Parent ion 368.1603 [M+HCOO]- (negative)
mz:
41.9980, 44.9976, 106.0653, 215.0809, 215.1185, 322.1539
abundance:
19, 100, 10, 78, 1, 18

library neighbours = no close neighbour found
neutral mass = 323.1634
formula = C19H21N3O2
smiles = Cc1ccccc1NC(=O)NCC(O)c1ccc2c(ccn2C)c1
instrument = Orbitrap ID-X
collision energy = stepped or merged NCE 15/20/60
